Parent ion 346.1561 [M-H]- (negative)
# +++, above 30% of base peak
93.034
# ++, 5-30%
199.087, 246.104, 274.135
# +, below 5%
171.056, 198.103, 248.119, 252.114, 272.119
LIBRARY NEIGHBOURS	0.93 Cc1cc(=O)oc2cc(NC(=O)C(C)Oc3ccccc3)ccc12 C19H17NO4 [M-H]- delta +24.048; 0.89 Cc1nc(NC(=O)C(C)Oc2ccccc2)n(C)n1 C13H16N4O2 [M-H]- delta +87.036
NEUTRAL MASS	347.1634
CANDIDATE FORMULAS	C21H21N3O2 (0.0 ppm), C15H26ClF4NO (-1.5 ppm), C14H21N9S (-2.0 ppm); 23 CHNOPSFCl formulas within 5 ppm
FORMULA	C21H21N3O2
SMILES	CC(Oc1ccccc1)C(=O)Nc1cccc(-c2cnc3n2CCC3)c1
INSTRUMENT	Orbitrap ID-X
COLLISION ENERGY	NCE 60
